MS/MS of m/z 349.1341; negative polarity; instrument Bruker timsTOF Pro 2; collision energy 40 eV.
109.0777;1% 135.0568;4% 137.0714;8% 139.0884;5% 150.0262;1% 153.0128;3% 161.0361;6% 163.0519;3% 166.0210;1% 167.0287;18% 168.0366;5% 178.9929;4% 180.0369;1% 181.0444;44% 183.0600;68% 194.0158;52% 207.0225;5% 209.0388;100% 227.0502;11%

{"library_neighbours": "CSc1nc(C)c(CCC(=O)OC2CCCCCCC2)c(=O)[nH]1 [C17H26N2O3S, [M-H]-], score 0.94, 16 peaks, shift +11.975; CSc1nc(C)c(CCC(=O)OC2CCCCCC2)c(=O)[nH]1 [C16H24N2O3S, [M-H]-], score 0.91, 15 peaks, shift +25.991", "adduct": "[M-H]-", "formula": "C16H22N4O3S", "smiles": "CSc1nc(C)c(CCC(=O)OCCc2c(C)n[nH]c2C)c(=O)[nH]1"}
